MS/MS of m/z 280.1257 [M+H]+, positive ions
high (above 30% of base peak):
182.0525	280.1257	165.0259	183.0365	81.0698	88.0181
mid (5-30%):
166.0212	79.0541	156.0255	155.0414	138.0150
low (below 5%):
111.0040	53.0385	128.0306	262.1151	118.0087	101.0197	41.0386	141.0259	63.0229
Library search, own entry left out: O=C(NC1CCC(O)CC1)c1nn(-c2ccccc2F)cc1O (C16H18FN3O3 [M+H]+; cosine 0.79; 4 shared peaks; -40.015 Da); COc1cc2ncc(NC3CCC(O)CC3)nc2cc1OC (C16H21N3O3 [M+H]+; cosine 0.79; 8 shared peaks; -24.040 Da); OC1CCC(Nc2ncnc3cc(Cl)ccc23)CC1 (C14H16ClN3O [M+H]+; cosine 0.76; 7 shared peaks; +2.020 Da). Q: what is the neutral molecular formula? C14H15F2N3O. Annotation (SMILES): C1(Nc2cnc3cc(F)c(F)cc3n2)CCC(O)CC1. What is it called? (1r,4r)-4-[(6,7-difluoroquinoxalin-2-yl)amino]cyclohexan-1-ol. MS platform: Orbitrap ID-X, MSn scans merged into one pseudo-MS2. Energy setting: stepped or merged NCE 20/30/40/60.
